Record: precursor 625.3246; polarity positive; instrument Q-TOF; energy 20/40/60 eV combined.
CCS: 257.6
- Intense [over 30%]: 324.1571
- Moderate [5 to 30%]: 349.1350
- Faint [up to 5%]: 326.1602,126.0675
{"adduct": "[2M+Na]+", "neutral_mass": "301.1678", "formula": "C18H23NO3", "smiles": "C1CC(CO)(CCC)CN1C(=O)c1c(C)oc2ccccc12"}
